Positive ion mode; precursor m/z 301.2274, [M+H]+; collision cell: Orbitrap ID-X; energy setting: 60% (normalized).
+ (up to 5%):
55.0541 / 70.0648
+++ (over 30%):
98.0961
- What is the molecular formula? C19H28N2O
- Structure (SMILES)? O=C(CCN1CCCCC1)Nc1ccc(C2CCCC2)cc1
